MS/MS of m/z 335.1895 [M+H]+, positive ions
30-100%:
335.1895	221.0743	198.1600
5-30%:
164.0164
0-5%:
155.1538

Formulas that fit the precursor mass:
C16H28ClFN2O2 (-0.3 ppm), C17H26N4OS (-1.5 ppm), C12H26F4N4S (+2.4 ppm), C18H32Cl2O (-2.4 ppm), C16H30O5S (+2.5 ppm); 15 CHNOPSFCl formulas within 5 ppm
Q: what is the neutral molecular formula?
C17H26N4OS
SMILES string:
CCN1CCN(CCCNC(=O)c2cc3sccc3n2C)CC1
Instrument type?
Orbitrap ID-X
CE:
NCE 30
